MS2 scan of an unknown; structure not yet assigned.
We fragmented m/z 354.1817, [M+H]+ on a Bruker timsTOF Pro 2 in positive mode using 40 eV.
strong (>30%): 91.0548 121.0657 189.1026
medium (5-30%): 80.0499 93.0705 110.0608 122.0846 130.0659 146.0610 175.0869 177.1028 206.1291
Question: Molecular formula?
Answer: C20H23N3O3
Question: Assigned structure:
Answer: COc1ccccc1CC(=O)NCC1CC(=O)N(C)C1c1ccncc1
